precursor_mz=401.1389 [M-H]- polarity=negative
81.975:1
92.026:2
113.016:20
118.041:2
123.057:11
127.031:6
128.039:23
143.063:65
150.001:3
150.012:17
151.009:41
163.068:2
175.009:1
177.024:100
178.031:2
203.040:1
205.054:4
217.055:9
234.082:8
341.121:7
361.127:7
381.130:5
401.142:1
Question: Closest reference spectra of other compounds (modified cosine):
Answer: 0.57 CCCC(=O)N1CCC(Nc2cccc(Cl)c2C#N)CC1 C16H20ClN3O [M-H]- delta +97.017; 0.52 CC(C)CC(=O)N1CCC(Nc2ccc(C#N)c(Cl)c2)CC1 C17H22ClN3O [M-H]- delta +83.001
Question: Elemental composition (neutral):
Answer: C16H21F3N6OS
Question: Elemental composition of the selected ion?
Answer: C16H20F3N6OS-
Question: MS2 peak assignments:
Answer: 341.121 C16H17N6OS-; 234.082 C10H12N5S-; 217.055 C10H9N4S-; 177.024 C7H5N4S-; 151.009 C5H3N4S-; 150.012 C6H4N3S-; 143.063 C6H8FN2O-; 123.057 C6H7N2O-
Question: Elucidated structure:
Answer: CC(C(=O)NCC1CC(Nc2ncnc3scnc23)C1)N(C)CC(F)(F)F
Question: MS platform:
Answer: Bruker timsTOF Pro 2
Question: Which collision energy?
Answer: 40 eV
Question: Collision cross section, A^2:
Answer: 185.9
